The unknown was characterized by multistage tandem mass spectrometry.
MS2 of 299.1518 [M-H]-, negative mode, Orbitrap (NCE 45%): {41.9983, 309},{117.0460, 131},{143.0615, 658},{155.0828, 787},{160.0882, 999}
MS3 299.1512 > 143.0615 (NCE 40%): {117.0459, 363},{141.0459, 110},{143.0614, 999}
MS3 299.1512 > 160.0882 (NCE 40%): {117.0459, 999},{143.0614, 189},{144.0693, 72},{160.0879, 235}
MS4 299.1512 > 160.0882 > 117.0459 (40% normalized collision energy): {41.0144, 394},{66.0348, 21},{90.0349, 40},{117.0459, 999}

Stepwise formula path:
C16H19N4O2- -(C7H12N2O2)-> C9H7N2-
C16H19N4O2- -(C7H9NO2)-> C9H10N3- -(C2H5N)-> C7H5N2-
1. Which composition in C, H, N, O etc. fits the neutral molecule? C16H20N4O2
2. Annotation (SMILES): CC(NC(=O)C1CCN(C)C(=O)C1)c1nc2ccccc2[nH]1
3. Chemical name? N-[(1S)-1-(1H-1,3-benzodiazol-2-yl)ethyl]-1-methyl-2-oxopiperidine-4-carboxamide
